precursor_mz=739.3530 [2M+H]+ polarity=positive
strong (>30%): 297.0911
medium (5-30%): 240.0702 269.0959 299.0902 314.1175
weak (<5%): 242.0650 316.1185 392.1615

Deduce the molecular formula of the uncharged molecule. C17H27N3O4S. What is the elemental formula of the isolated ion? C34H55N6O8S2+. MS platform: Bruker timsTOF Pro 2. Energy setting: 40 eV. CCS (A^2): 270.7.
